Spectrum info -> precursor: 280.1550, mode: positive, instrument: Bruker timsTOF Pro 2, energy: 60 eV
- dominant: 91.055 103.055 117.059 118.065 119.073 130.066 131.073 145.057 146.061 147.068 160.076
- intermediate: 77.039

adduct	[M+H]+
formula	C15H21NO4
fragments	147.068 C9H9NO+, 131.073 C9H9N+, 130.066 C9H8N+
smiles	CCC(C(=O)O)N1CCOC(c2cccc(OC)c2)C1
name	2-[2-(3-methoxyphenyl)morpholin-4-yl]butanoic acid
